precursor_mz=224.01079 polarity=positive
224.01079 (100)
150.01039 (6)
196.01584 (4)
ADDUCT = [M+H]+
FORMULA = C10H6ClNO3
SMILES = O=C(O)c1coc(-c2ccccc2Cl)n1
INSTRUMENT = Orbitrap ID-X
COLLISION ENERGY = 20% (normalized)
